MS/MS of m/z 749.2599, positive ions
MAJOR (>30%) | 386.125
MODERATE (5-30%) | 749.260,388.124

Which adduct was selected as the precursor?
[2M+Na]+
Suggest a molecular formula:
C18H22ClN3O3
MS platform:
Bruker timsTOF Pro 2
Energy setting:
20 eV
Collision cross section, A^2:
272.6
